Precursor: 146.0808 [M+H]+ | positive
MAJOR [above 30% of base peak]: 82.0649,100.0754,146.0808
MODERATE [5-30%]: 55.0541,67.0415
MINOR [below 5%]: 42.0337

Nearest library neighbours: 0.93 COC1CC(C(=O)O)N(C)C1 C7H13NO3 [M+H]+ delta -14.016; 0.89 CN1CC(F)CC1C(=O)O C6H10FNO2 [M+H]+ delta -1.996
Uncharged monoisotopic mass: 145.0739
Which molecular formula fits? C6H11NO3
What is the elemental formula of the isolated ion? C6H12NO3+
Peak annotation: 100.0754 C5H10NO+, 82.0649 C5H8N+, 67.0415 C4H5N+, 55.0541 C4H7+, 42.0337 C2H4N+
Structure, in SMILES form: CC1(C(=O)O)CC(O)CN1
MS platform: Orbitrap ID-X, MSn scans merged into one pseudo-MS2
Which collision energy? NCE 15/20/30/40/60 merged
